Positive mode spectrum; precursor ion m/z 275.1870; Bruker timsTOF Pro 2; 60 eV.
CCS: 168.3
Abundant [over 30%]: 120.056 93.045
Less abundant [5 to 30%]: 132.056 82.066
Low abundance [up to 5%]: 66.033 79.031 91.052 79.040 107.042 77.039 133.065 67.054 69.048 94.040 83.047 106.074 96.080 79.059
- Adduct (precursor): [M+H]+
- Which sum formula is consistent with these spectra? C15H22N4O
- Deduced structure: CC(C)C1OCCC1CNCc1cnc2cnccn12
- Assigned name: ({imidazo[1,2-a]pyrazin-3-yl}methyl)({[(2R,3R)-2-(propan-2-yl)oxolan-3-yl]methyl})amine
